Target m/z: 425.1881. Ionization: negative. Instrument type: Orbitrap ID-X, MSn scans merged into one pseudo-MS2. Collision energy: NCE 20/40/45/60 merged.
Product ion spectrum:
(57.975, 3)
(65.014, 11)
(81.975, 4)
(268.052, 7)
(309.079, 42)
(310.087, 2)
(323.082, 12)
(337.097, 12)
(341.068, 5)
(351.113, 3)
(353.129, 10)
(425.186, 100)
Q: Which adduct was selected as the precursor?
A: [M-H]-
Q: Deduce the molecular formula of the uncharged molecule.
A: C20H26N8OS
Q: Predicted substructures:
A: alcohol; tertiary amine; imidazole; pyrazole
Q: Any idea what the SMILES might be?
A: C(C)N(Cc1cc(Nc2nc(C)cn3c(-c4cn[nH]c4)cnc23)sn1)C(C)(C)CO
